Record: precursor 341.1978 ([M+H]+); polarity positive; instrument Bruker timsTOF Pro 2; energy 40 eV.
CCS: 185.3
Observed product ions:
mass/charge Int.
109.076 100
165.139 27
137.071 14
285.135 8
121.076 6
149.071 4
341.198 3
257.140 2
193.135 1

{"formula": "C19H24N4O2", "smiles": "Cc1nn(CC(C)C)c(C)c1CC(=O)N1CC(=O)Nc2ccccc21", "name": "4-{2-[3,5-dimethyl-1-(2-methylpropyl)-1H-pyrazol-4-yl]acetyl}-1,2,3,4-tetrahydroquinoxalin-2-one"}
